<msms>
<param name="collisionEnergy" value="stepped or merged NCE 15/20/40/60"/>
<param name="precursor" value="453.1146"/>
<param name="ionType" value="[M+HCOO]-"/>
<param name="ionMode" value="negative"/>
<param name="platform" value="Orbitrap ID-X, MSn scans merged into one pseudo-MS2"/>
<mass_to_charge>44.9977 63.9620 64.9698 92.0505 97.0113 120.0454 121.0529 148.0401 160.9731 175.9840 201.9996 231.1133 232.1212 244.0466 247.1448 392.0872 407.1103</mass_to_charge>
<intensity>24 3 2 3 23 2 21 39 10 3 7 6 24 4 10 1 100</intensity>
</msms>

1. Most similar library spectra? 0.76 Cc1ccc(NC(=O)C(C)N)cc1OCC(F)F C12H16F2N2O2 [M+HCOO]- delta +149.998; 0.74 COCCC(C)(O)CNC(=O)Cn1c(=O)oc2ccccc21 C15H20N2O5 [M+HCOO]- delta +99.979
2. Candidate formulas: C13H25N6O3PS2 (-0.8 ppm), C19H24N2O4S2 (-3.3 ppm), C12H25ClN2O11 (+4.2 ppm), C20H14F2N6O2 (+4.3 ppm); 101 CHNOPSFCl formulas within 5 ppm
3. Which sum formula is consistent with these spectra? C19H24N2O4S2
4. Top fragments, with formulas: 407.1103 C19H23N2O4S2-; 148.0401 C8H6NO2-; 97.0113 C5H5S-
5. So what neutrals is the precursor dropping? CH2O2 (formic acid from the adduct) to 407.1103
6. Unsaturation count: 9
7. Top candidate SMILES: COc1ccc(NC(=O)C2CCCN(S(=O)(=O)c3ccc(C)s3)C2)cc1C
